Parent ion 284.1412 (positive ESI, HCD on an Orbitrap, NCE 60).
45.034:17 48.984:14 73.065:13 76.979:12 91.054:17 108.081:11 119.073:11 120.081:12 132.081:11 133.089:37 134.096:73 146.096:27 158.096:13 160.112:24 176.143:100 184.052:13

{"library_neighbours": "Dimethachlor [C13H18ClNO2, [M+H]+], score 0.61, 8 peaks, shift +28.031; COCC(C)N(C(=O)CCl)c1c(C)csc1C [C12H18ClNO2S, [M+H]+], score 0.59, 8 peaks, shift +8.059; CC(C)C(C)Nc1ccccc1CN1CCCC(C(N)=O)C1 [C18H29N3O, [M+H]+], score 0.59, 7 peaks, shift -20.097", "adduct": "[M+H]+", "candidate_formulas": "C15H22ClNO2 (+0.1 ppm), C10H19F2N3O4 (-1.6 ppm), C10H23Cl2N5 (+3.1 ppm), C9H17N9S (+4.1 ppm); 10 CHNOPSFCl formulas within 5 ppm", "formula": "C15H22ClNO2", "fragments": "176.143 C12H18N+, 134.096 C9H12N+, 133.089 C9H11N+", "diagnostic_ions": "91.054 = benzyl/tropylium", "name": "S-Metolachlor", "smiles": "CCc1cccc(C)c1N(C(=O)CCl)C(C)COC"}
